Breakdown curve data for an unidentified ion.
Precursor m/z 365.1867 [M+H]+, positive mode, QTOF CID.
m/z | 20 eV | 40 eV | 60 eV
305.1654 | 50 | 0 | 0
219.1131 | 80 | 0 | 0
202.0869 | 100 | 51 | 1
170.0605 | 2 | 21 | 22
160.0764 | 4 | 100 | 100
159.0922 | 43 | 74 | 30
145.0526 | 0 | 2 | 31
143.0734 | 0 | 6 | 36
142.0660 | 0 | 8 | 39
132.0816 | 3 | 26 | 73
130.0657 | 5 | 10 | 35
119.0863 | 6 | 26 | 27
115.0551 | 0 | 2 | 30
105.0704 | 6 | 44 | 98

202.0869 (C12H12NO2+) dominates at low energy and 160.0764 (C10H10NO+) at high energy.
FORMULA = C22H24N2O3
SMILES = COC(=O)C(Cc1c[nH]c2ccccc12)NC(=O)CCc1ccc(C)cc1
